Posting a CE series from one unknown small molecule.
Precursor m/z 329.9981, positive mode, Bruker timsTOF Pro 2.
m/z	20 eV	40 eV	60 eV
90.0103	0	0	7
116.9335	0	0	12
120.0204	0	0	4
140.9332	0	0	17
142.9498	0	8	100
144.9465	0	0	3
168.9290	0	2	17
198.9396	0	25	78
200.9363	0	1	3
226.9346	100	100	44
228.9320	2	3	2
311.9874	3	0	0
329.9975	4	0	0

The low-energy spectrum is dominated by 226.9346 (C8H4BrO3+), the high-energy spectrum by 142.9498 (C5H4Br+).
Q: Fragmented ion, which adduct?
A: [M+H]+
Q: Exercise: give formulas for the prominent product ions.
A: 226.9346 C8H4BrO3+; 198.9396 C7H4BrO2+; 168.9290 C6H2BrO+; 142.9498 C5H4Br+; 140.9332 C5H2Br+
Q: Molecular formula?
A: C12H12BrNO5
Q: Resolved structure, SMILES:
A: CN(CCC(=O)O)C(=O)c1cc2c(cc1Br)OCO2
